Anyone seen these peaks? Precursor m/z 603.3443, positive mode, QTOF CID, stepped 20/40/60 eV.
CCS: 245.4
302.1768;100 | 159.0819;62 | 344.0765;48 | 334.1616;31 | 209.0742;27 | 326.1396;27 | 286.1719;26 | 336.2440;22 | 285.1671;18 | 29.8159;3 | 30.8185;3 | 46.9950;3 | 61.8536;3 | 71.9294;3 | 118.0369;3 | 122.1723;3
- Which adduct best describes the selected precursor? [2M+H]+
- Assigned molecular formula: C18H23NO3
- Precursor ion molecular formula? C36H47N2O6+
- Main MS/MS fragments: 302.1768 C18H24NO3+; 159.0819 C11H11O+
- Sum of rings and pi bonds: 8
- Annotated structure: O=C(O)C(CNC(=O)C1CC=CCC1)Cc1cccc(C)c1
